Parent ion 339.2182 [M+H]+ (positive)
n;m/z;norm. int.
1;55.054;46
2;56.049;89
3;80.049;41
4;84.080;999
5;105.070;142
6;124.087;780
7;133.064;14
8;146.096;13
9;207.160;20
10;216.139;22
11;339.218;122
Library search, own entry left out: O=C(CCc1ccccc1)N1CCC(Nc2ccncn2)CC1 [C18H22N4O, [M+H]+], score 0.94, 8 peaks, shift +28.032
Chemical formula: C20H26N4O
Fingerprint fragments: 84.080 = tetrahydropyridinium (piperidine type)
Annotated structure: Cc1cc(N(C)C2CCN(C(=O)CCc3ccccc3)CC2)ncn1
Which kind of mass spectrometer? Orbitrap ID-X
Energy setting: 45% (normalized)
